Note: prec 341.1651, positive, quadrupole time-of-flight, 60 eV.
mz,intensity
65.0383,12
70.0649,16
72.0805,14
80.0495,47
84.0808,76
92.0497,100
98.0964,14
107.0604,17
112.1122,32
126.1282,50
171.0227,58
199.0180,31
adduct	[M+H]+
formula	C15H24N4O3S
smiles	CCCN1CCCC1CNC(=O)c1cc(S(N)(=O)=O)cnc1C
